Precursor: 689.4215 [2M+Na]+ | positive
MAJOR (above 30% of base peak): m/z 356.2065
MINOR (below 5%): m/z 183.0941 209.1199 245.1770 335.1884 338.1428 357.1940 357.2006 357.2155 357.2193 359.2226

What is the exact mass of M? 333.2165. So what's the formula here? C17H27N5O2. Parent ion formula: C34H54N10NaO4+. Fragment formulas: 356.2065 C17H27N5NaO2+. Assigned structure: CC(C)n1ccnc1CN1CCCN(C(=O)C2CCC(=O)N2)CC1. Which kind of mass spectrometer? Bruker timsTOF Pro 2. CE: 60 eV. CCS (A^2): 251.2.
